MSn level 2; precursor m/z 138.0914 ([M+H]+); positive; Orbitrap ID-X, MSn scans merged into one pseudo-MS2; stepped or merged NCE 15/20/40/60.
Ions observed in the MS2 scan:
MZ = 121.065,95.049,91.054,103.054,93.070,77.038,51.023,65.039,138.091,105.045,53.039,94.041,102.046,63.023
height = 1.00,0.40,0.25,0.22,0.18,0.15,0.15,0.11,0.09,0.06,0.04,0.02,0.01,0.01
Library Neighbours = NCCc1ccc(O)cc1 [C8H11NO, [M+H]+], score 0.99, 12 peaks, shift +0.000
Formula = C8H11NO
Fragments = 121.065 C8H9O+; 95.049 C6H7O+; 91.054 C7H7+
Diagnostic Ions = 91.054 = benzyl/tropylium; 77.038 = phenyl
Smiles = NCCc1cccc(O)c1
Name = m-Tyramine
